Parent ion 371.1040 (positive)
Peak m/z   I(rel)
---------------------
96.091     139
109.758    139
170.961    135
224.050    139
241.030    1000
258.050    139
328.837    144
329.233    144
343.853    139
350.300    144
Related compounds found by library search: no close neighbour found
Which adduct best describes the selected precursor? [M+H]+
Candidate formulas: C17H17F3N2O2S (+1.2 ppm), C19H24ClFS2 (-6.7 ppm), C9H14ClF3N10O (-6.9 ppm), C13H13F3N8S (+8.4 ppm); 146 CHNOPSFCl formulas within 10 ppm
Which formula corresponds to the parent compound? C17H17F3N2O2S
Can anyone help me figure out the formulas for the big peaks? 241.030 C12H8F3S+
Identify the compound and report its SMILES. NC(=O)C1CN(Cc2ccc(-c3ccc(C(F)(F)F)cc3)s2)CCO1
Instrument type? Bruker timsTOF Pro 2
Collision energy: 40 eV
Collision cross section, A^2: 256.2
